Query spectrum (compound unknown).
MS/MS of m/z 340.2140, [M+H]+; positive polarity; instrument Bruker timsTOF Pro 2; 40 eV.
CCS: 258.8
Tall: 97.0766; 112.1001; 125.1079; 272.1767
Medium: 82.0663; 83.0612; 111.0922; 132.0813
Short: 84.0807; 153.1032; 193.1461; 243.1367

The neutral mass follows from [M+H]+ as 340.2140 - 1.0073 = 339.2067 Da.
The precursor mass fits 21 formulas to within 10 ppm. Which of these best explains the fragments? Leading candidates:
C11H27ClFN9 +1.5 ppm, 90%
C19H25N5O +2.4 ppm, 97%
C11H29N7O3S +4.3 ppm, 91%
C14H25F4N5 +6.2 ppm, 90%
C12H30N5O4P +9.4 ppm, 90%
Top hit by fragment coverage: C19H25N5O [+2.4 ppm, RDBE 10]
Key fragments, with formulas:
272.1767 C16H22N3O+, loss of C3H4N2
125.1079 C7H13N2+, loss of C12H13N3O
112.1001 C6H12N2+, loss of C13H14N3O
111.0922 C6H11N2+, loss of C13H15N3O
97.0766 C5H9N2+, loss of C14H17N3O
These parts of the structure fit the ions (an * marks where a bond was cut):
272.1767 *CCN1CCN(CC(=O)N2CCc3ccccc32)CC1
125.1079 *CCN1CCN(C*)CC1
97.0766 *CCn1ccnc1
In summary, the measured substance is O=C(CN1CCN(CCn2ccnc2)CC1)N1CCc2ccccc21, of composition C19H25N5O.
